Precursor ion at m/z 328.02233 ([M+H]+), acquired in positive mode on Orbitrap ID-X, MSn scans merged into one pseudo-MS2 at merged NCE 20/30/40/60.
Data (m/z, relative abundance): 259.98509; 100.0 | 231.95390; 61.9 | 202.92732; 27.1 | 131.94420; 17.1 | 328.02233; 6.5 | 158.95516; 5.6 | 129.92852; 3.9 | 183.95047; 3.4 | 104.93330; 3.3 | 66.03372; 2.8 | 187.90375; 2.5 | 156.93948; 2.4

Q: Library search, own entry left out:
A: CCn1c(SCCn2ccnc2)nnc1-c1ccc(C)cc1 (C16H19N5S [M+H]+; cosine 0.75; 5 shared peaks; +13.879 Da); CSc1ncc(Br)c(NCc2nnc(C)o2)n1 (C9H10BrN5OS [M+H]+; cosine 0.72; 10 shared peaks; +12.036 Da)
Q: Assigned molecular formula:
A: C11H14BrN5S
Q: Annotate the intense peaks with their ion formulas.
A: 259.98509 C8H11BrN3S+, 231.95390 C6H7BrN3S+, 202.92732 C5H4BrN2S+, 183.95047 C5H3BrN3+, 158.95516 C4H4BrN2+
Q: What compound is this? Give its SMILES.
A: CSc1ncc(Br)c(NCCCn2ccnc2)n1
Q: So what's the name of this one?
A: 5-bromo-N-[3-(1H-imidazol-1-yl)propyl]-2-(methylsulfanyl)pyrimidin-4-amine
